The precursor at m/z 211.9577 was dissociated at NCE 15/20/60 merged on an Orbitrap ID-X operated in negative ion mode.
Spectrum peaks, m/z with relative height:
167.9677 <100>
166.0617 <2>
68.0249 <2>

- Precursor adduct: [M-H]-
- Monoisotopic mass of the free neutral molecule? 212.9651
- Provide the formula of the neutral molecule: C8H4ClNO2S
- What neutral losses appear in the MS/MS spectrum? CO2 (carbon dioxide) to 167.9677
- Any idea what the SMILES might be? O=C(O)c1nsc2c(Cl)cccc12
